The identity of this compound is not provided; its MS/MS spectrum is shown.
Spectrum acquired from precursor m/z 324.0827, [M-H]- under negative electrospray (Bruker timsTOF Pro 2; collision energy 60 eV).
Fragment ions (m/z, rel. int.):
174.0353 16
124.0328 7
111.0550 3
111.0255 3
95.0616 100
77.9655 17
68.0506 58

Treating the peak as [M-H]- leaves a neutral of 324.0827 + 1.0073 = 325.0900 Da.
Candidate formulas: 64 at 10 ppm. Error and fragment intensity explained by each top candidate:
C14H16FN3O3S +1.0 ppm, 100%
C11H17F2N3O4S -2.5 ppm, 100%
C8H17FN7O2PS +4.2 ppm, 100%
C17H15N3O2S +4.5 ppm, 100%
C9H16F5N3O2S +5.0 ppm, 99%
Both C14H16FN3O3S and C17H15N3O2S annotate the same product ions, yet the formula is C14H16FN3O3S (+1.0 ppm, RDBE 8).
Sub-formulas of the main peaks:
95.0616 C5H7N2-, loss of C9H8FNO3S
77.9655 NO2S-, loss of C14H15FN2O
Fragments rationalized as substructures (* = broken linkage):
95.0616 *c1c(C)cnn1C
77.9655 *NS(*)(=O)=O
On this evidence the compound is N-(6-fluoro-2-methyl-2,3-dihydro-1-benzofuran-3-yl)-1,4-dimethyl-1H-pyrazole-5-sulfonamide (C14H16FN3O3S), SMILES Cc1cnn(C)c1S(=O)(=O)NC1c2ccc(F)cc2OC1C.
